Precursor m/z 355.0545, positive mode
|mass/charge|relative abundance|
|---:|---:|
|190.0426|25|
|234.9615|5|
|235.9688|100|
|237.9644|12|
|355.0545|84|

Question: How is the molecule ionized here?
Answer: [M+Na]+
Question: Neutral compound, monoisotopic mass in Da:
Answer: 332.0653
Question: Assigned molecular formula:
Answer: C16H16N2O2S2
Question: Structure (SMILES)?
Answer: c1cc(C)cc(CS(=O)Cc2noc(-c3ccsc3)n2)c1C
Question: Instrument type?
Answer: Bruker timsTOF Pro 2
Question: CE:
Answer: 20 eV
Question: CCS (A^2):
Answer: 177.4
